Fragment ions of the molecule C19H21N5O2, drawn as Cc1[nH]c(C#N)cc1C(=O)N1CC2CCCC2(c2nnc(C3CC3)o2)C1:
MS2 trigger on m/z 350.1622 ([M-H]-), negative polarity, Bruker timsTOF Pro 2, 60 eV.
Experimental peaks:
104.037 359
105.045 231
130.041 79
132.033 212
133.040 66
144.057 178
146.049 26
174.067 139
240.114 178
267.126 999
